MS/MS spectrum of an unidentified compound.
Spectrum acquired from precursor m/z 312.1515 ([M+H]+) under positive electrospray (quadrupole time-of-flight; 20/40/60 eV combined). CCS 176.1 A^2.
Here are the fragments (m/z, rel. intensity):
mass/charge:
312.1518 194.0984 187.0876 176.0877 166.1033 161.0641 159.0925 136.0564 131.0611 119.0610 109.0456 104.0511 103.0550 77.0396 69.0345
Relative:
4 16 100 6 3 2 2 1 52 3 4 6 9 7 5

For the [M+H]+ case the neutral comes to 312.1515 - 1.0073 = 311.1442 Da.
Accurate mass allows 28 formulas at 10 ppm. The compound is C18H18FN3O (+2.7 ppm, 11 rings plus double bonds).
Fragments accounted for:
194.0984 C11H13FNO+, loss of C7H6N2
187.0876 C11H11N2O+, loss of C7H8FN
176.0877 C11H11FN+, loss of C7H8N2O
109.0456 C7H6F+, loss of C11H13N3O; fluorobenzyl
69.0345 C4H5O+, loss of C14H14FN3
Identified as Cc1ccc(F)cc1NC(=O)C(C)Cn1ncc2ccccc21 (molecular formula C18H18FN3O).
